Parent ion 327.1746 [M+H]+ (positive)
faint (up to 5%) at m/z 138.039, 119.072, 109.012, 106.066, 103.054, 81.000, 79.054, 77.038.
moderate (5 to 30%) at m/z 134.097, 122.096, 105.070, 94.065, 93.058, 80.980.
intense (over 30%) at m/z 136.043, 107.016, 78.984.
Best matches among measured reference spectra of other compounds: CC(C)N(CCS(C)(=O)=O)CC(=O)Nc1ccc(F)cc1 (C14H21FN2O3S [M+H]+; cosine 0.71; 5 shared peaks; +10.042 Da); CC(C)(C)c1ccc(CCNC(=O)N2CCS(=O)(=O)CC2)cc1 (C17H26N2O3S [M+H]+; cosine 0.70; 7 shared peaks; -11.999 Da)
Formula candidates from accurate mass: C14H20F2N6O (+2.0 ppm), C16H26N2O3S (+2.8 ppm), C11H27ClN6OS (+5.4 ppm), C15H25F3O4 (-9.7 ppm); 37 CHNOPSFCl formulas within 10 ppm
What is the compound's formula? C16H26N2O3S
Identify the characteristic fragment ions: 77.038 = phenyl
Tentative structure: CCc1cccc(NC(=O)CN(CCS(C)(=O)=O)C(C)C)c1
Library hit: N-(3-ethylphenyl)-2-[(2-methanesulfonylethyl)(propan-2-yl)amino]acetamide
Instrument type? Bruker timsTOF Pro 2
Collision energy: 60 eV
Collision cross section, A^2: 179.3
